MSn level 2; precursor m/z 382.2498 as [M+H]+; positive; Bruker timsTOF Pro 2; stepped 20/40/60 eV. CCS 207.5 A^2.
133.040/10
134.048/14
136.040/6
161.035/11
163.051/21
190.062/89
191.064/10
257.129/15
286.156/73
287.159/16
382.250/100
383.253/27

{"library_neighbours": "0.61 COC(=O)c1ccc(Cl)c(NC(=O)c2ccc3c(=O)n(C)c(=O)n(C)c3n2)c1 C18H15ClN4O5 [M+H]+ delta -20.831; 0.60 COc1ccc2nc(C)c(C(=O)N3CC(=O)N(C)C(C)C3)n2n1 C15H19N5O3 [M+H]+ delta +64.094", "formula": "C23H31N3O2", "fragments": "286.156 C16H20N3O2+, 257.129 C15H17N2O2+, 190.062 C9H8N3O2+, 163.051 C8H7N2O2+, 134.048 C7H6N2O+", "smiles": "O=C(c1cncc(C(=O)N2CCC23CCCCC3)c1)N1CCC12CCCCC2"}
